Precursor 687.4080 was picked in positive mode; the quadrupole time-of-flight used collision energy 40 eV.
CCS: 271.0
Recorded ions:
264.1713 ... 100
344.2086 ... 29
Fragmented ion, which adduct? [2M+H]+. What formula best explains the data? C18H25N5O2. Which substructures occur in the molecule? amide; tertiary amine; pyridine; piperazine; pyrazole. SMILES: CC(C)Cc1cc(C(=O)N2CCN(Cc3cn[nH]c3)CC2)cc(O)n1. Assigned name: 6-(2-methylpropyl)-4-{4-[(1H-pyrazol-4-yl)methyl]piperazine-1-carbonyl}pyridin-2-ol.
